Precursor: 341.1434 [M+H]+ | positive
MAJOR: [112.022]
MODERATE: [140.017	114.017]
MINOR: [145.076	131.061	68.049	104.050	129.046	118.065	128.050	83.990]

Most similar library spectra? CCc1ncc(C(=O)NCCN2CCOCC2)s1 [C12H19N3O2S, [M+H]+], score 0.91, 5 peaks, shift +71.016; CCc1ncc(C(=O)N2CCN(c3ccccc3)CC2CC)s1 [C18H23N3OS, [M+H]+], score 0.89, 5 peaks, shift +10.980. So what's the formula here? C18H20N4OS. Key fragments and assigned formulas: 145.076 C9H9N2+; 140.017 C6H6NOS+; 112.022 C5H6NS+. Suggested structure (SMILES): CCc1ncc(C(=O)N2CCCN(c3ccccc3C#N)CC2)s1. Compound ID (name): 2-[4-(2-ethyl-1,3-thiazole-5-carbonyl)-1,4-diazepan-1-yl]benzonitrile. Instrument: Bruker timsTOF Pro 2. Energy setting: 60 eV. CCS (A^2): 178.3.
